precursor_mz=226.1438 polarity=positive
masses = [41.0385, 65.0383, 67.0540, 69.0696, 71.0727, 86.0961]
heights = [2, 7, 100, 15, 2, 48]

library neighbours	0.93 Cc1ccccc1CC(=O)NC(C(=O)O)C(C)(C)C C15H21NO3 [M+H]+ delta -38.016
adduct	[M+H]+
neutral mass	225.1365
formula	C12H19NO3
fragments	86.0961 C5H12N+; 69.0696 C5H9+; 67.0540 C5H7+
groups	carboxylic acid; amide
smiles	CC(C)(C)C(NC(=O)C1CC=CC1)C(=O)O
instrument	Orbitrap ID-X
collision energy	60% (normalized)
